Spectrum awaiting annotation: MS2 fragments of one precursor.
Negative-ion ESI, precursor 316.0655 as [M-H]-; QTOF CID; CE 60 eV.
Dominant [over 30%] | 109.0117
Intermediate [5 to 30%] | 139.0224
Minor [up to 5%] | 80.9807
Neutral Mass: 317.0722
Precursor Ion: C16H14NO4S-
Fragments: 139.0224 C7H7OS-, 109.0117 C6H5S-
Formula: C16H15NO4S
Rdbe: 10
Groups: carboxylic acid; amide; benzene ring; thiophene
Smiles: c1c(C(=O)Nc2ccccc2CC(=O)O)sc2c1COCC2
